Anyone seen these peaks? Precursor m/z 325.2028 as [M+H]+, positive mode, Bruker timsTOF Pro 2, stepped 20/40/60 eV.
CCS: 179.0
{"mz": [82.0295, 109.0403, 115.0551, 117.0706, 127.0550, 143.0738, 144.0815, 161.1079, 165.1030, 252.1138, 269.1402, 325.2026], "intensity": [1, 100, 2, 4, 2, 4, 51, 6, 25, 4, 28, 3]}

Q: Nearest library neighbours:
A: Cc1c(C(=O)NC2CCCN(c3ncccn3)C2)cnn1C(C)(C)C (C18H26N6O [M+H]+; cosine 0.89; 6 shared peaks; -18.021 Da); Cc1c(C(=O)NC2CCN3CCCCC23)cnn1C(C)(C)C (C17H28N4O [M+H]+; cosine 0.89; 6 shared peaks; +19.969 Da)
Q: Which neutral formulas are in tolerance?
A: C19H24N4O (+1.6 ppm), C19H32S2 (+3.0 ppm), C9H25FN10S (-4.1 ppm), C18H28O5 (+5.7 ppm), C14H30FN2O3P (-7.0 ppm); 25 CHNOPSFCl formulas within 10 ppm
Q: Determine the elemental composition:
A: C19H24N4O
Q: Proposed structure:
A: c1ccc2[nH]cc(CCNC(=O)c3cnn(C(C)(C)C)c3C)c2c1
